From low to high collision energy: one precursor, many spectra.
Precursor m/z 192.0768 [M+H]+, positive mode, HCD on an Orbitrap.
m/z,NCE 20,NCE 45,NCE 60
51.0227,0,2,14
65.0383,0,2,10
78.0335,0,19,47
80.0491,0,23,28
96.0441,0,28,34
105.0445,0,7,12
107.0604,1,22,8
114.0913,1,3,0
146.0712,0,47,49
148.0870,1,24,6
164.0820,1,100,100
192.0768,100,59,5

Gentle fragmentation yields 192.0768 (C9H10N3O2+) as the main ion, while stronger fragmentation makes 164.0820 (C8H10N3O+) the main ion.
What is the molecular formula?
C9H9N3O2
Annotated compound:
1,3-dimethyl-1H-pyrazolo[3,4-b]pyridine-5-carboxylic acid
SMILES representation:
Cc1nn(C)c2ncc(C(=O)O)cc12
